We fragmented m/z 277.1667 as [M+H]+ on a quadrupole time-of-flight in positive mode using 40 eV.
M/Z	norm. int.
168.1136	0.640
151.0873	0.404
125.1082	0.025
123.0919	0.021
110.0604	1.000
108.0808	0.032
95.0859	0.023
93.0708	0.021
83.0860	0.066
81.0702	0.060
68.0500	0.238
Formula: C14H20N4O2
Smiles: Cc1noc(C)c1CNc1nnc(C2CCCCC2)o1
Name: 5-cyclohexyl-N-[(3,5-dimethyl-1,2-oxazol-4-yl)methyl]-1,3,4-oxadiazol-2-amine
